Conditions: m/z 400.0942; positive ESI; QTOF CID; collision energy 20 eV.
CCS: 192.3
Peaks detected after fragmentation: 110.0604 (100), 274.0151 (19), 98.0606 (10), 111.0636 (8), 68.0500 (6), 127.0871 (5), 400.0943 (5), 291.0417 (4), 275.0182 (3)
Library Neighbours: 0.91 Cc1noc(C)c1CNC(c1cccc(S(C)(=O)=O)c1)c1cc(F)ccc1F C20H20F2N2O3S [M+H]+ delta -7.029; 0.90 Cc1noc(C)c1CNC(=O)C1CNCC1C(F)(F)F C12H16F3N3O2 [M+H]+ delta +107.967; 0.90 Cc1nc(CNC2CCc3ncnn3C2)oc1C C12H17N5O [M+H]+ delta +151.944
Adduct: [M+H]+
Neutral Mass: 399.0864
Formula: C17H16F3N3O3S
Fragments: 274.0151 C11H7F3NO2S+, 127.0871 C6H11N2O+, 110.0604 C6H8NO+, 98.0606 C5H8NO+, 68.0500 C4H6N+
Groups: amide; lactam; thioether; benzene ring; trifluoromethyl
Smiles: Cc1noc(C)c1CNC(=O)CC1Sc2ccc(C(F)(F)F)cc2NC1=O
